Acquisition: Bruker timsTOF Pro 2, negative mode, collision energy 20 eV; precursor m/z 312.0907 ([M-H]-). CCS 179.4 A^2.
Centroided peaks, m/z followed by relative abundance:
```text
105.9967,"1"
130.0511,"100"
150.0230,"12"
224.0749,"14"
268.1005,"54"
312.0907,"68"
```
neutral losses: CO2 (carbon dioxide) to 268.1005
formula: C14H19NO5S
groups: carboxylic acid; sulfonamide; benzene ring; morpholine
smiles: Cc1cccc(C)c1CS(=O)(=O)N1CCOC(C(=O)O)C1
name: 4-[(2,6-dimethylphenyl)methanesulfonyl]morpholine-2-carboxylic acid
